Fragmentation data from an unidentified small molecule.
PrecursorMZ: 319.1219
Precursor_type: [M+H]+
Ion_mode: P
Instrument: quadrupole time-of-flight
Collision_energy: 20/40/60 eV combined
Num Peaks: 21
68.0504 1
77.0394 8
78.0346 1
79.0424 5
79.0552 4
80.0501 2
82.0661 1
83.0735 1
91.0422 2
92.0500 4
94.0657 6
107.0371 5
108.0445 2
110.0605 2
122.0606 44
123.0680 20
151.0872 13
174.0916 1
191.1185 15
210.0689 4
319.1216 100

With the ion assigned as [M+H]+, the free molecule has mass 319.1219 - 1.0073 = 318.1146.
Elemental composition C17H19ClN2O2 (+3.5 ppm, RDBE 9), picked from 59 formulas within 10 ppm.
Interpreting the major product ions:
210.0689 C11H13ClNO+, loss of C6H7NO
191.1185 C11H15N2O+, loss of C6H5ClO
151.0872 C8H11N2O+, loss of C9H9ClO
122.0606 C7H8NO+, loss of C10H12ClNO
94.0657 C6H8N+, loss of C11H12ClNO2
92.0500 C6H6N+, loss of C11H14ClNO2
79.0552 C6H7+, loss of C11H13ClN2O2
79.0424 C5H5N+, loss of C12H15ClNO2
77.0394 C6H5+, loss of C11H15ClN2O2; phenyl
Identified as 2-{[3-(2-chlorophenoxy)pyrrolidin-1-yl]methyl}-6-methoxypyridine (C17H19ClN2O2); SMILES: COc1cccc(CN2CCC(Oc3ccccc3Cl)C2)n1
